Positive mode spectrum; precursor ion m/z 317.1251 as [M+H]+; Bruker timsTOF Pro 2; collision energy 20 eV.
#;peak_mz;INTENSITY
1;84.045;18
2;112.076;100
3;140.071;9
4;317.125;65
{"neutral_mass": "316.1172", "precursor_ion": "C15H17N4O4+", "fragments": "112.076 C6H10NO+, 84.045 C4H6NO+", "formula": "C15H16N4O4", "rdbe": "10", "groups": "lactam, nitro, benzene ring", "name": "1-ethyl-4-[3-(2-methyl-5-nitrophenyl)-1,2,4-oxadiazol-5-yl]pyrrolidin-2-one", "smiles": "CCN1CC(c2nc(-c3cc([N+](=O)[O-])ccc3C)no2)CC1=O"}
